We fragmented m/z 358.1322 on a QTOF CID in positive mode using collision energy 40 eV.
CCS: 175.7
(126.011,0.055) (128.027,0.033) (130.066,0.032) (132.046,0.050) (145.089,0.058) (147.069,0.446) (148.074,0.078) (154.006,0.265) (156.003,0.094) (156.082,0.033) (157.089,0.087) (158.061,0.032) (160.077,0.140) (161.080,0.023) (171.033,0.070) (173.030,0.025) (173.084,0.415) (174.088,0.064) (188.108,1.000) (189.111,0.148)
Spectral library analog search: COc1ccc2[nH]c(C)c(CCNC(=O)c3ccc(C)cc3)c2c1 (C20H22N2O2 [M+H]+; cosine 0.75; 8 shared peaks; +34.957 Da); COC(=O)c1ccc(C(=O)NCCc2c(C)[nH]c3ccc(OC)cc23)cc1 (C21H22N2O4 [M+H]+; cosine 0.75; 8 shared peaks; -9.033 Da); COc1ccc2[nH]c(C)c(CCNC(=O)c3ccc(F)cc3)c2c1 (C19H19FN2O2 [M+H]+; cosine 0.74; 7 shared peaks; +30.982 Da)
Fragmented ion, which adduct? [M+H]+
Exact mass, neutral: 357.1244
Which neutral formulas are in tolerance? C19H20ClN3O2 (+1.5 ppm), C14H25F2NO3S2 (+1.5 ppm), C9H20F5N5O2S (-2.4 ppm), C14H17F6N3O (-7.4 ppm), C11H21F2N5O4S (-9.3 ppm); 73 CHNOPSFCl formulas within 10 ppm
Which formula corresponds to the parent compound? C19H20ClN3O2
Major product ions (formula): 188.108 C12H14NO+, 160.077 C10H10NO+, 154.006 C7H5ClNO+
Which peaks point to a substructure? 130.066 = indolylmethyl (quinolinium)
Assigned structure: COc1ccc2[nH]cc(C(C)CNC(=O)c3cnc(C)cc3Cl)c2c1
Name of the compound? 4-chloro-N-[2-(5-methoxy-1H-indol-3-yl)propyl]-6-methylpyridine-3-carboxamide
